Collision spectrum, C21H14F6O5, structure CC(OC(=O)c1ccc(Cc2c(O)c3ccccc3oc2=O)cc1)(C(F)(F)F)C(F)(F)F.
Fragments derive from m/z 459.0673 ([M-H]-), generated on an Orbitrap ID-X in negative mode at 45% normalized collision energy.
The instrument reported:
111.006 34
181.009 7
207.081 10
221.060 4
223.076 6
249.055 10
250.063 11
251.071 6
267.065 15
277.050 3
295.060 100
459.066 24
